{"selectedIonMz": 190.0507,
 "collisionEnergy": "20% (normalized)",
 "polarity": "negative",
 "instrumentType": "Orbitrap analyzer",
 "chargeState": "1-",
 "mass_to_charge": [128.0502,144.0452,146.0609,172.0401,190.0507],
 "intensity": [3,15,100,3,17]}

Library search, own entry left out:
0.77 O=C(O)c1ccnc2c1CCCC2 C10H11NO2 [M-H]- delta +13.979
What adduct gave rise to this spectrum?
[M-H]-
Monoisotopic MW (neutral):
191.0582
Write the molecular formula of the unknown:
C10H9NO3
Label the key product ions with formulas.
172.0401 C10H6NO2-; 146.0609 C9H8NO-; 144.0452 C9H6NO-; 128.0502 C9H6N-
Q: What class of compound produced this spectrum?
Organoheterocyclic compounds > Indoles and derivatives
Key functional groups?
carboxylic acid; lactam; benzene ring
Top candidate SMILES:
O=C(O)CC1C(=O)Nc2ccccc21
Compound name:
Oxindole-3-acetic acid
